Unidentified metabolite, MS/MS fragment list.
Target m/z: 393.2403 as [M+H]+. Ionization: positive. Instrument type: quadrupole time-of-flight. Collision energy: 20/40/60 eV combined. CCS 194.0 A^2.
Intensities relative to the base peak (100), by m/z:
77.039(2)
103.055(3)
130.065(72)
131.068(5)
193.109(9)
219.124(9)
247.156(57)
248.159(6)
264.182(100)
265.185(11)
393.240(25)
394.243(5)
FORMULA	C22H28N6O
SMILES	C1COCCN1c1cc(N2CCCC(NCc3cccc4cc[nH]c34)C2)ncn1
